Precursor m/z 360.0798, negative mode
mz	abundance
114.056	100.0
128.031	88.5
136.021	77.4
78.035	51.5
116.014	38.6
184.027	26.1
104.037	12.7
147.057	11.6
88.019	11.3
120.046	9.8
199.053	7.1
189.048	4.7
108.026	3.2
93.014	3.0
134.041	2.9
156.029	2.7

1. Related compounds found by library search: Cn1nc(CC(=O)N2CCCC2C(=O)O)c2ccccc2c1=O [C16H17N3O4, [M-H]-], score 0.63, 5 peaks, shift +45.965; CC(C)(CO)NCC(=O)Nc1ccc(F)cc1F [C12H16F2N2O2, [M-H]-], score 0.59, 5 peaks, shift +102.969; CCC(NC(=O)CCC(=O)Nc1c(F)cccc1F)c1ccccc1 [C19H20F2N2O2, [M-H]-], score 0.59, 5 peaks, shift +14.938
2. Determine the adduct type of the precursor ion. [M-H]-
3. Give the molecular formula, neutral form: C17H13F2N3O4
4. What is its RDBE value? 12
5. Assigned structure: O=C(NC1CCN(c2c(F)cccc2F)C1=O)c1ccc(C(=O)O)nc1
6. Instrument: Bruker timsTOF Pro 2
7. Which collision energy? 60 eV
8. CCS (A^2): 194.9
